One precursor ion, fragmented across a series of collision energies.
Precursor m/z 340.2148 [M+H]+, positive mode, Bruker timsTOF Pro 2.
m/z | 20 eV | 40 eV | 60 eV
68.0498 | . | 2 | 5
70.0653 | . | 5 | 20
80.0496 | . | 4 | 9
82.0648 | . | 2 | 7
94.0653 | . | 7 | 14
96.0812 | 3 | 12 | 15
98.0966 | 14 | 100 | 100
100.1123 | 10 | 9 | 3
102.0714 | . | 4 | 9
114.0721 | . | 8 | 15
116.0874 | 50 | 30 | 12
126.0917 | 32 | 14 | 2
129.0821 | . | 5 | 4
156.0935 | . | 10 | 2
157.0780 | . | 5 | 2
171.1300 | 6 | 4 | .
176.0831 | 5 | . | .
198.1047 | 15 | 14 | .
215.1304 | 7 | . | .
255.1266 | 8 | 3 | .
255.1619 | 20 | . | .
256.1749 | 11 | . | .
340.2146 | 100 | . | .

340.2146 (C16H27FN5O2+) dominates at low energy and 98.0966 (C6H12N+) at high energy.
1. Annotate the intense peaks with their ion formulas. 198.1047 C9H13FN3O+; 156.0935 C7H11FN3+; 126.0917 C7H12NO+; 116.0874 C6H11FN+; 114.0721 C6H9FN+; 100.1123 C6H14N+; 98.0966 C6H12N+; 96.0812 C6H10N+
2. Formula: C16H26FN5O2
3. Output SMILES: CCN(CC(=O)NCC1CC(F)CN1Cc1noc(C)n1)C1CC1
